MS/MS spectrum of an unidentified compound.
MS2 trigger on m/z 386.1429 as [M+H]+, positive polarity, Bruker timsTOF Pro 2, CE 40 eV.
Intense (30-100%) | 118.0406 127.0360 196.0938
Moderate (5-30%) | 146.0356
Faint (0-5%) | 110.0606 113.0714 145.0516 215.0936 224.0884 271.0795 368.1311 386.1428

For [M+H]+ the neutral molecule weighs 386.1429 - 1.0073 = 385.1356.
Mass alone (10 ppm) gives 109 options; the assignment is C19H17F2N5O2, error +1.5 ppm, RDBE 13.
What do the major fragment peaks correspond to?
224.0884 C12H12F2NO+, loss of C7H6N4O
196.0938 C11H12F2N+, loss of C8H6N4O2
127.0360 C7H5F2+, loss of C12H13N5O2
Substructure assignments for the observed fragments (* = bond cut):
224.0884 *C1CCCN(Cc2ccc(F)cc2F)C1=O
127.0360 *Cc1ccc(F)cc1F
In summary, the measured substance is O=C(NC1CCCN(Cc2ccc(F)cc2F)C1=O)c1ccc2nc[nH]c2n1, of composition C19H17F2N5O2.
